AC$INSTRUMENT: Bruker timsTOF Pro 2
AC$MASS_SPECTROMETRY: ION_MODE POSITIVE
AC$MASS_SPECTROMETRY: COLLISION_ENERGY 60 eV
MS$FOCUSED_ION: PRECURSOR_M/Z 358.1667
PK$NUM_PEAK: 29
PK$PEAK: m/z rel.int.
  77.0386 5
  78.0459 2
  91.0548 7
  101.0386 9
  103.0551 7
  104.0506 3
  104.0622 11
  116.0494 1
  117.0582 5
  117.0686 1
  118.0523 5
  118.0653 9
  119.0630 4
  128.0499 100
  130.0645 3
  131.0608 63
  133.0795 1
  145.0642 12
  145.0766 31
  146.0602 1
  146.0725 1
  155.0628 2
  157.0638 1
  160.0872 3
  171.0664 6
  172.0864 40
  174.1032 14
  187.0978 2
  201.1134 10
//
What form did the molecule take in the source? [M+H]+
Formula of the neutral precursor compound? C21H19N5O
Which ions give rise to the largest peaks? 201.1134 C11H13N4+; 174.1032 C10H12N3+; 172.0864 C10H10N3+; 145.0766 C9H9N2+; 145.0642 C10H9O+; 128.0499 C9H6N+; 104.0622 C8H8+; 101.0386 C8H5+
Report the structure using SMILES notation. c1cc(-n2cncn2)ccc1C(C)N(C)C(=O)c1ccc2ccccc2n1
